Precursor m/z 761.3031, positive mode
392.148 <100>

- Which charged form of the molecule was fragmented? [2M+Na]+
- Formula: C21H23NO5
- Annotate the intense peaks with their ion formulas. 392.148 C21H23NNaO5+
- Instrument: Bruker timsTOF Pro 2
- CE: 60 eV
- CCS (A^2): 267.9
